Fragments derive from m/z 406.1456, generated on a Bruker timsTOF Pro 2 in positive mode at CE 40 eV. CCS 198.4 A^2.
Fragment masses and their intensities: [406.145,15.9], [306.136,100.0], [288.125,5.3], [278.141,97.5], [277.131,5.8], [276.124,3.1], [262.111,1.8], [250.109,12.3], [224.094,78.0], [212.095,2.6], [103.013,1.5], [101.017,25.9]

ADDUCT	[M+H]+
FORMULA	C20H19N7OS
SMILES	n1cnc(N2CCC(C(=O)Nc3nccs3)CC2)c2cnn(-c3ccccc3)c12
